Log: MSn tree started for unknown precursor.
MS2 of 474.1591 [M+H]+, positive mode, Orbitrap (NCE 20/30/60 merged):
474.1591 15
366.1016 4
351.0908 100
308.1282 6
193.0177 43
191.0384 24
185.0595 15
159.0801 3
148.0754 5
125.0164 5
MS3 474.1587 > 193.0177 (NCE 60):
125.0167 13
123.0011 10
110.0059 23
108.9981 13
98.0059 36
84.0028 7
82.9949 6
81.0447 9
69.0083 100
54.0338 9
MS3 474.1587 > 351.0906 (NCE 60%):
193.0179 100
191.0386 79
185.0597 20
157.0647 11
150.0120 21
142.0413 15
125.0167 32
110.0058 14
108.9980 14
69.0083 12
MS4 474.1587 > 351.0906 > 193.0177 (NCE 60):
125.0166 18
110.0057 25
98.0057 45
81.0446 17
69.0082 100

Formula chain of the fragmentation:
C25H24N5O3S+ -(C7H9NO)-> C18H15N4O2S+
1. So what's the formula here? C25H23N5O3S
2. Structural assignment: COc1ccc(NC(=O)C2=C(C)Nc3nc(-c4cccs4)nn3C2c2ccccc2OC)cc1
